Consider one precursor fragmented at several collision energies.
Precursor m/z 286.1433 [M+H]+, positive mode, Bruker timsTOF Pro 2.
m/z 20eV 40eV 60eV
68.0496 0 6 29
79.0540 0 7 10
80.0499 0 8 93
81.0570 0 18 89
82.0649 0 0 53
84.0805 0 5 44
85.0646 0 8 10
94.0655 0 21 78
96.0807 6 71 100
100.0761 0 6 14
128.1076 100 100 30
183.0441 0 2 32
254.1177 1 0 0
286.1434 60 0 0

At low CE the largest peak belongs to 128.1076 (C7H14NO+); by high CE, 96.0807 (C6H10N+) is largest.
Fragmentation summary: 183.0441 C7H8ClN4+; 128.1076 C7H14NO+; 100.0761 C5H10NO+; 96.0807 C6H10N+; 94.0655 C6H8N+; 85.0646 C5H9O+; 84.0805 C5H10N+; 82.0649 C5H8N+. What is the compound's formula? C12H20ClN5O. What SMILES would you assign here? c1(N)ncnc(N(C)CC2CC(OC)CN2C)c1Cl.
